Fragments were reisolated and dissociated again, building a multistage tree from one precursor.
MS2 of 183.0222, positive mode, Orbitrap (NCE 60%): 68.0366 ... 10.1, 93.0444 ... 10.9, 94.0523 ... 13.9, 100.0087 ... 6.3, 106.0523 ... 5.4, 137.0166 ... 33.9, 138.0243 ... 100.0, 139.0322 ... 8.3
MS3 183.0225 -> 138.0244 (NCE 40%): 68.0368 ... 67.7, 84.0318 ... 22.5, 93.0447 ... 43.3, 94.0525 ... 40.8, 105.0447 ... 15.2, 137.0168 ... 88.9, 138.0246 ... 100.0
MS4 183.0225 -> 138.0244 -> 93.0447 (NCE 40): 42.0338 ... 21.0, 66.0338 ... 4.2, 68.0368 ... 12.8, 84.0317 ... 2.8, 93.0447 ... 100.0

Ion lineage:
C7H7N2O2S+ -(CHO2)-> C6H6N2S+ -(CHS)-> C5H5N2+
{"adduct": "[M+H]+", "formula": "C7H6N2O2S", "smiles": "O=C(O)Cc1csc2nccn12"}
